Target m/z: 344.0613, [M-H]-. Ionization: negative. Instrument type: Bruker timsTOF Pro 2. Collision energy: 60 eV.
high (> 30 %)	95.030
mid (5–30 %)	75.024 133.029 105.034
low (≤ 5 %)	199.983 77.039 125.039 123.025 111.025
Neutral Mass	345.0682
Precursor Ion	C14H15FNO6S-
Fragments	133.029 C8H5O2-; 95.030 C6H4F-; 75.024 C6H3-
Formula	C14H16FNO6S
Rdbe	7
Groups	carboxylic acid; ester; methoxy; sulfonamide; benzene ring; pyrrolidine; aryl fluoride
Smiles	COC(=O)c1c(F)cccc1S(=O)(=O)N1CCCC1(C)C(=O)O
